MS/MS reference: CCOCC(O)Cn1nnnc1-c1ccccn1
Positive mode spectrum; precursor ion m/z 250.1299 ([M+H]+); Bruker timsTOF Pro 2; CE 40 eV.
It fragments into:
65.0389	3	C5H5+
78.0343	100	C5H4N+
80.0496	10	C5H6N+
92.0499	11
105.0452	8
106.0292	14
106.0653	4
107.0605	8
108.0441	3
120.0559	4
CCS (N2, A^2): 160.8
